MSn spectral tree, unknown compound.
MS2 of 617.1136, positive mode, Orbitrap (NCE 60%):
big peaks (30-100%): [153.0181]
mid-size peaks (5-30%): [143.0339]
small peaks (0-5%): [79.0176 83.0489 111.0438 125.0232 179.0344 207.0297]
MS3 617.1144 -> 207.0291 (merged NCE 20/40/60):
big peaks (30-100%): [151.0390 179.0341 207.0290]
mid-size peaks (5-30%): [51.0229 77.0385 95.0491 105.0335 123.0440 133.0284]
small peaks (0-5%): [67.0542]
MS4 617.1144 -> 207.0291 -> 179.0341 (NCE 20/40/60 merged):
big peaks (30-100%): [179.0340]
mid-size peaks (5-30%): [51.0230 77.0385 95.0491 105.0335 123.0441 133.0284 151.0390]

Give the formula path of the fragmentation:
C28H25O16+ -(C18H18O11)-> C10H7O5+ -(CO)-> C9H7O4+
ADDUCT	[M+H]+
FORMULA	C28H24O16
NP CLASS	Shikimates and Phenylpropanoids; Flavonoids
SMILES	c1(O)cc(-c2oc3cc(O)cc(O)c3c(=O)c2OC2OC(C)C(O)C(O)C2OC(=O)c2cc(O)c(O)c(O)c2)cc(O)c1O
NAME	Gallomyricitrin
REPORTED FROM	Phedimus selskianus, Morella rubra
